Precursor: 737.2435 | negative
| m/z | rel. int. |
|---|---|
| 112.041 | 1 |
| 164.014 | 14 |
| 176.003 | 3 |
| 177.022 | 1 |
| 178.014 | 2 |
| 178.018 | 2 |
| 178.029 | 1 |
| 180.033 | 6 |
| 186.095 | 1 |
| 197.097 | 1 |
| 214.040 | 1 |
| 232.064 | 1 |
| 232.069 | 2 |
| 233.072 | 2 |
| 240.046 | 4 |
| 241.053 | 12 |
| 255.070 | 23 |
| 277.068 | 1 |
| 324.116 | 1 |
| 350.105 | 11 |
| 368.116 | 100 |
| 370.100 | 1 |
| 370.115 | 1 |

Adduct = [2M-H]-
Neutral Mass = 369.1244
Formula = C20H20ClN3O2
Fragments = 368.116 C20H19ClN3O2-; 255.070 C15H12ClN2-; 241.053 C14H10ClN2-
Smiles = O=C(O)C1CCCN1Cc1nc2cc(Cl)ccc2n1Cc1ccccc1
Name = (2R)-1-[(1-benzyl-5-chloro-1H-1,3-benzodiazol-2-yl)methyl]pyrrolidine-2-carboxylic acid
Instrument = Bruker timsTOF Pro 2
Collision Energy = 60 eV
Ccs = 270.9
